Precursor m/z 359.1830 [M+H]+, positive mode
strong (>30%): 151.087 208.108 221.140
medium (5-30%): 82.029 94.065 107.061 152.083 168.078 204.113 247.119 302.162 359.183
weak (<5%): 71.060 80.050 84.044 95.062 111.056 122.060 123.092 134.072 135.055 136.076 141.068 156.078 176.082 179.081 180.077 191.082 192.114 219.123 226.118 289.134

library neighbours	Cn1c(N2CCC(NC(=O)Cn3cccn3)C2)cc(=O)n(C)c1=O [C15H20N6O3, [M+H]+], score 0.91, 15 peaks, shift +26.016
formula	C17H22N6O3
groups	amide, pyrrolidine, pyrazole, pyrimidine
smiles	Cn1c(N2CCC(NC(=O)C3(n4cccn4)CC3)C2)cc(=O)n(C)c1=O
instrument	Bruker timsTOF Pro 2
collision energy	40 eV
ccs	174.8
